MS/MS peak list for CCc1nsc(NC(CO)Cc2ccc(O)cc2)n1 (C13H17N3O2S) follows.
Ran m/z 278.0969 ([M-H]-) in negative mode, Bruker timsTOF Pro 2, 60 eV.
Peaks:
mz | Abund
130.0421 | 1000
131.0500 | 348
107.0522 | 142
103.0550 | 129
107.0497 | 87
119.0502 | 75
83.0252 | 44
CCS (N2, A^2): 167.4
